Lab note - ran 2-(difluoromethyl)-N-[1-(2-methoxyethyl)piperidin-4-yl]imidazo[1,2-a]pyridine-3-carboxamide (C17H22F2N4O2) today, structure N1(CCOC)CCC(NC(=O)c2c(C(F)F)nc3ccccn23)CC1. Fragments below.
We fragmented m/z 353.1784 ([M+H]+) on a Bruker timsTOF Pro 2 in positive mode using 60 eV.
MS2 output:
82.065 [5] 84.081 [7] 88.076 [7] 90.035 [5] 98.097 [7] 110.097 [7] 142.123 [9] 147.036 [7] 149.052 [4] 167.042 [35] 172.052 [4] 195.038 [100]
CCS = 179.3
